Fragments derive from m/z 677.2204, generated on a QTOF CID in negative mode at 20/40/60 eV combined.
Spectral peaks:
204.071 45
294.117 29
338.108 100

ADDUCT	[2M-H]-
NEUTRAL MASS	339.1140
FORMULA	C16H21NO5S
FRAGMENTS	338.108 C16H20NO5S-, 294.117 C15H20NO3S-, 204.071 C8H14NO3S-
NAME	5-[(2-cyclopropyl-2-methylmorpholin-4-yl)sulfonyl]-2-methylbenzoic acid
SMILES	Cc1ccc(S(=O)(=O)N2CCOC(C)(C3CC3)C2)cc1C(=O)O
